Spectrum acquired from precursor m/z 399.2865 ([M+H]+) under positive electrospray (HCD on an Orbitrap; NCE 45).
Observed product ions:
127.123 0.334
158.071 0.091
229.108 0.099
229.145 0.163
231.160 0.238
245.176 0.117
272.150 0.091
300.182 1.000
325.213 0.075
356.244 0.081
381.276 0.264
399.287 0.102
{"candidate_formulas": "C22H34N6O (-0.5 ppm), C19H35FN6O2 (-3.3 ppm), C24H43ClS (+4.6 ppm); 14 CHNOPSFCl formulas within 5 ppm", "formula": "C22H34N6O", "precursor_ion": "C22H35N6O+", "fragments": "381.276 C22H33N6+; 300.182 C16H22N5O+; 127.123 C7H15N2+", "groups": "amide; tertiary amine; pyridine; piperazine; pyrimidine", "smiles": "CCN(CC)c1nc(C(=O)N2CCN(CC(C)C)CC2)nc2nc(C)cc(C)c12", "name": "N,N-DIETHYL-5,7-DIMETHYL-2-[4-(2-METHYLPROPYL)PIPERAZINE-1-CARBONYL]PYRIDO[2,3-D]PYRIMIDIN-4-AMINE"}
